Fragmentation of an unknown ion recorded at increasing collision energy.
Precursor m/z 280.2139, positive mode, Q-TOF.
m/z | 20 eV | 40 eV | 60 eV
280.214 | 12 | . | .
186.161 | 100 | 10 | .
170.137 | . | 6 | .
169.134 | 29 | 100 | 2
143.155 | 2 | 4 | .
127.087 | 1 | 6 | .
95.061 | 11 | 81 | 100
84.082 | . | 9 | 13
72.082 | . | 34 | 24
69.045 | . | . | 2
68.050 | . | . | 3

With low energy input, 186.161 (C9H20N3O+) is the prominent product ion; with high energy input, 95.061 (C5H7N2+) is.
- In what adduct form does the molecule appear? [M+H]+
- Anyone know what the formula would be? C14H25N5O
- Name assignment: 3-{[ethyl(methyl)amino]methyl}-N-[1-(1H-pyrazol-4-yl)ethyl]pyrrolidine-1-carboxamide
- Assigned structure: CCN(C)CC1CCN(C(=O)NC(C)c2cn[nH]c2)C1
